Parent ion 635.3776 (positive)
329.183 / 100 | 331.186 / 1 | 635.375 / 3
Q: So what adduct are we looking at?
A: [2M+Na]+
Q: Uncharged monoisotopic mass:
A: 306.1943
Q: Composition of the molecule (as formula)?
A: C17H26N2O3
Q: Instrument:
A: Bruker timsTOF Pro 2
Q: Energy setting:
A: 20 eV
Q: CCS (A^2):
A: 274.6
